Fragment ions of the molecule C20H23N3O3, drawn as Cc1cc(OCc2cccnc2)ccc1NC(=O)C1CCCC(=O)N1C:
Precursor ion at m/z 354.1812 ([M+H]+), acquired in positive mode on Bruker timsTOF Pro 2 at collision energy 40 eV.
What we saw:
84.0808 152 C5H10N+
92.0497 194 C6H6N+
93.0574 937 C6H7N+
112.0759 999 C6H10NO+
123.0680 50 C7H9NO+
215.1190 22 C13H15N2O+
